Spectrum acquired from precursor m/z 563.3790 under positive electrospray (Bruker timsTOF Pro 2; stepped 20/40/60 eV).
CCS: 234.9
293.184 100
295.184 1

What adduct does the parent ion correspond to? [2M+Na]+. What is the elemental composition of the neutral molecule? C14H26N2O3.
